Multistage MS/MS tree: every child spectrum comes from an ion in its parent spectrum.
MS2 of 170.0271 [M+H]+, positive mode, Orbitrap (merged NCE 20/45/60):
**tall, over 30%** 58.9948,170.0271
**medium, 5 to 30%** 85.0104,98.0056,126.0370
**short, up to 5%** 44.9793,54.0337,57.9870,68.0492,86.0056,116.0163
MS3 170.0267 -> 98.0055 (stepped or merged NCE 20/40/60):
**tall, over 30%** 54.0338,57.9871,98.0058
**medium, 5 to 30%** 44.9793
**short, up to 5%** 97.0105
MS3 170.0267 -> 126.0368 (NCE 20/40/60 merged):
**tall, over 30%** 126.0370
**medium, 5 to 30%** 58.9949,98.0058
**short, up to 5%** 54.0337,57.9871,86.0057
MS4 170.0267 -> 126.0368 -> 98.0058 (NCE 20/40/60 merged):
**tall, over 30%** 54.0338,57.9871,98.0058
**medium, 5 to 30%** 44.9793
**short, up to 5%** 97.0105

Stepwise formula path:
C7H8NO2S+ -(C3H4O2)-> C4H4NS+
C7H8NO2S+ -(CO2)-> C6H8NS+ -(C2H4)-> C4H4NS+
{"formula": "C7H7NO2S", "smiles": "O=C(O)c1cnc(C2CC2)s1"}
